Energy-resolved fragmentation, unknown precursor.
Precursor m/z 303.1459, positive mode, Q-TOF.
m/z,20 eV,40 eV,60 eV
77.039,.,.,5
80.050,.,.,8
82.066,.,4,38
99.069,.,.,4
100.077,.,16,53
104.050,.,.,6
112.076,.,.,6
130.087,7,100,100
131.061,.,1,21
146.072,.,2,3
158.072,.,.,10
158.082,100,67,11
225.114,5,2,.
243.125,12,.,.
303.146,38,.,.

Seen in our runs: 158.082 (C7H12NO3+) tops the low-energy scan, 130.087 (C6H12NO2+) tops the high-energy scan.
Which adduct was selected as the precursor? [M+H]+. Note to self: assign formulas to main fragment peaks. 243.125 C13H15N4O+, 158.082 C7H12NO3+, 130.087 C6H12NO2+, 100.077 C5H10NO+, 82.066 C5H8N+. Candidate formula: C15H18N4O3. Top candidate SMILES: COC(=O)C1CC(O)CN1Cc1ncnn1-c1ccccc1.
